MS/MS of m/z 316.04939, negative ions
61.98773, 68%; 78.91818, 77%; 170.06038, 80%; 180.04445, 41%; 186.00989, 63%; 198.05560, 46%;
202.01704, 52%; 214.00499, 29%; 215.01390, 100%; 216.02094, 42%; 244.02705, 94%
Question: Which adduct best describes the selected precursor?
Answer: [M-H]-
Question: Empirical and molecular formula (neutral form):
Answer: C15H12ClN3O3
Question: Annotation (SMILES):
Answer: c1ccc(Cl)c(-c2cc3ncc(C(=O)OCC)c(=O)n3[nH]2)c1
Question: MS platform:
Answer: Orbitrap ID-X
Question: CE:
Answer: 60% (normalized)
